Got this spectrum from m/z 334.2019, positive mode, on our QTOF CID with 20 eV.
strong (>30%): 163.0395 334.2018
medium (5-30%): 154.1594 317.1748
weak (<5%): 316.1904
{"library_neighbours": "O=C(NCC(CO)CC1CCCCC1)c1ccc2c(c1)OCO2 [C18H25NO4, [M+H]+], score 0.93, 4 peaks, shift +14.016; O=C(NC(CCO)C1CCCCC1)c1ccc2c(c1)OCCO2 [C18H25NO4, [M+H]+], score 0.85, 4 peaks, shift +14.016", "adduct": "[M+H]+", "formula": "C19H27NO4", "fragments": "317.1748 C19H25O4+, 316.1904 C19H26NO3+, 163.0395 C9H7O3+, 154.1594 C10H20N+", "groups": "amide; alcohol; benzene ring", "smiles": "O=C(NCC(CO)CC1CCCCC1)c1ccc2c(c1)OCCO2"}
